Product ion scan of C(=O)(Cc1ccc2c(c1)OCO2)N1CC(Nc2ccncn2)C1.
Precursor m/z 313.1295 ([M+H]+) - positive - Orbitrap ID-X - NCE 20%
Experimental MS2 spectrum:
56.0495 | 8.7 [C3H6N+]
96.0556 | 14.2 [C4H6N3+]
108.0556 | 4.0 [C5H6N3+]
134.0712 | 100.0 [C7H8N3+]
135.0441 | 3.9 [C8H7O2+]
151.0978 | 19.8 [C7H11N4+]
180.0655 | 4.0 [C9H10NO3+]
313.1293 | 77.9 [C16H17N4O3+]
